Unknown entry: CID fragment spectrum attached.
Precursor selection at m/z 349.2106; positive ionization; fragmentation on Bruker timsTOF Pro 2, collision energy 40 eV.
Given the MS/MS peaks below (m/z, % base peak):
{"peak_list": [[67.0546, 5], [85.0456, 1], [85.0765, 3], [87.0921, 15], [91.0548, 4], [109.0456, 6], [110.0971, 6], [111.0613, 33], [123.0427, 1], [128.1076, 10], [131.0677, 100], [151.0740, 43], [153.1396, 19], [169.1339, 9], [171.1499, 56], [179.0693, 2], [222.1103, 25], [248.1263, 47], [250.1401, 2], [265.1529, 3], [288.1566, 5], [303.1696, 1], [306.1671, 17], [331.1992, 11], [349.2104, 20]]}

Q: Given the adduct [M+H]+, what is the neutral mass? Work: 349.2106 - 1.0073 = 348.2033 Da.
Within 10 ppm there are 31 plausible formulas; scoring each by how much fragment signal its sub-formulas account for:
C12H25FN8O3 -0.1 ppm, 82%
C13H29N6O3P -1.6 ppm, 79%
C17H27F3N2O2 +2.5 ppm, 94%
C15H24N8O2 +3.2 ppm, 90%
C20H26F2N2O +5.8 ppm, 89%
The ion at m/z 85.0456 discriminates the candidates: C17H27F3N2O2 gives C5H6F+, while C15H24N8O2 offers no subformula.
Chosen: C17H27F3N2O2. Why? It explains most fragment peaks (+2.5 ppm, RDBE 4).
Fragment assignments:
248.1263 C12H17F3NO+, loss of C5H11NO
222.1103 C10H15F3NO+, loss of C7H13NO
171.1499 C9H19N2O+, loss of C8H9F3O
151.0740 C7H10F3+, loss of C10H18N2O2
131.0677 C7H9F2+, loss of C10H19FN2O2
Assign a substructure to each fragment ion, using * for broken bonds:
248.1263 *CCN(CC*)C(=O)C1CCCCC1C(F)(F)F
171.1499 *N1CCN(C2CCCC2O)CC1
151.0740 *C1CCCCC1C(F)(F)F
Everything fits O=C(C1CCCCC1C(F)(F)F)N1CCN(C2CCCC2O)CC1, a C17H27F3N2O2 molecule.
Stereo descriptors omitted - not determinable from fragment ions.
